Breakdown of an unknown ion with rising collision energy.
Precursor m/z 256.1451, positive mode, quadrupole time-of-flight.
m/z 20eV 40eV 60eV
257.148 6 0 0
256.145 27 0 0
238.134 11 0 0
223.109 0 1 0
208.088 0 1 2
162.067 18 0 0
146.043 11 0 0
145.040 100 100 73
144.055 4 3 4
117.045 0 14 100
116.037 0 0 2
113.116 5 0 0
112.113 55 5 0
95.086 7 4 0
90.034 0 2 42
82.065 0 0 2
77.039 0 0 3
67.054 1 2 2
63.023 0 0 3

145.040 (C8H5N2O+) dominates at low energy and 117.045 (C7H5N2+) at high energy.
Precursor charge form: [M+H]+. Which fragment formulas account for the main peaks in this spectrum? 238.134 C15H16N3+; 162.067 C8H8N3O+; 145.040 C8H5N2O+; 117.045 C7H5N2+; 112.113 C7H14N+; 90.034 C6H4N+. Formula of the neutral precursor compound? C15H17N3O. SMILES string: O=C(NCC1(C2CC2)CC1)c1c[nH]c2cccnc12. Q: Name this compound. N-({[1,1'-bi(cyclopropane)]-1-yl}methyl)-1H-pyrrolo[3,2-b]pyridine-3-carboxamide.
